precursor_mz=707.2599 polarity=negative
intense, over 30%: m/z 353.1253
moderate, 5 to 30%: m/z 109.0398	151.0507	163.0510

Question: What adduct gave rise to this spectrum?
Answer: [2M-H]-
Question: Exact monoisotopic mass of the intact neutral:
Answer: 354.1328
Question: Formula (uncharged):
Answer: C18H18N4O4
Question: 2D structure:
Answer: COc1ccc(-c2noc(CCCC(=O)Nc3ccncc3O)n2)cc1
Question: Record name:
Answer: N-(3-hydroxypyridin-4-yl)-4-[3-(4-methoxyphenyl)-1,2,4-oxadiazol-5-yl]butanamide
Question: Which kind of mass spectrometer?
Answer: Bruker timsTOF Pro 2
Question: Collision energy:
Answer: 40 eV
Question: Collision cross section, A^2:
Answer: 249.4
